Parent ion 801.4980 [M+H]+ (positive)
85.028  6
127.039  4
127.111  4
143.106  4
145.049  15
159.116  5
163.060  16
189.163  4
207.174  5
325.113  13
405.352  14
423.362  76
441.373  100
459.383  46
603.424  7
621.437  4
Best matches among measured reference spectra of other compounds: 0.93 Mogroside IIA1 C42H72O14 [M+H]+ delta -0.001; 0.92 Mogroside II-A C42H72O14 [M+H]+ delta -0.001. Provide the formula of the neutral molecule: C42H72O14. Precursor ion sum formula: C42H73O14+. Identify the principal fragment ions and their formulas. 459.383 C30H51O3+; 441.373 C30H49O2+; 423.362 C30H47O+; 163.060 C6H11O5+; 145.049 C6H9O4+. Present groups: alcohol; glycoside; steroid-type tetracycle. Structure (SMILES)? CC(CCC(O)C(C)(C)O)C1CCC2(C)C3CC=C4C(CCC(OC5OC(COC6OC(CO)C(O)C(O)C6O)C(O)C(O)C5O)C4(C)C)C3(C)C(O)CC12C. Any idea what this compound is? Mogroside II-A2. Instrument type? Orbitrap ID-X. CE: NCE 15.
